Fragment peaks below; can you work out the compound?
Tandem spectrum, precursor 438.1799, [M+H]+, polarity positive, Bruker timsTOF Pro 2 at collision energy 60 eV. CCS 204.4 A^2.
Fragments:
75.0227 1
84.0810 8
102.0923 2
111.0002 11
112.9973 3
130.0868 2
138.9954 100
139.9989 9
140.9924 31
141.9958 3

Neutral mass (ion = [M+H]+): 438.1799 - 1.0073 = 437.1726 Da.
Taking C21H28ClN3O5 from the 173 candidates at 10 ppm (+2.0 ppm error, RDBE 9).
Fragment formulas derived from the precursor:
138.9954 C7H4ClO+, loss of C14H25N3O4
111.0002 C6H4Cl+, loss of C15H25N3O5
84.0810 C5H10N+, loss of C16H19ClN2O5
The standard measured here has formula C21H28ClN3O5 and structure CC(C)C(NC(=O)c1ccccc1Cl)C(=O)NC1CCN(C(C(=O)O)C(C)C)C1=O.
Note: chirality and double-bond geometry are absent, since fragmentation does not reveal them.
